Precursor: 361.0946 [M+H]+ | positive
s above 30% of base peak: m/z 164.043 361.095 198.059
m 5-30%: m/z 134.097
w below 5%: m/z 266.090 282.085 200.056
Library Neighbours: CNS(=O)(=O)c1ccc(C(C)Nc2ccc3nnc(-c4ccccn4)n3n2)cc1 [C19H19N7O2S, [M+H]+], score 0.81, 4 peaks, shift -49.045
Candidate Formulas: C14H15F3N4O2S (+1.5 ppm), C19H18ClFN2S (+2.8 ppm), C10H15F3N4O7 (-5.4 ppm); 128 CHNOPSFCl formulas within 10 ppm
Formula: C14H15F3N4O2S
Fragments: 266.090 C13H11F3N3+, 198.059 C9H12NO2S+, 164.043 C5H5F3N3+
Groups: sulfonamide; benzene ring; pyrimidine; trifluoromethyl
Smiles: CNS(=O)(=O)c1ccc(C(C)Nc2nccc(C(F)(F)F)n2)cc1
Instrument: Bruker timsTOF Pro 2
Collision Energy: 20 eV
Ccs: 182.6
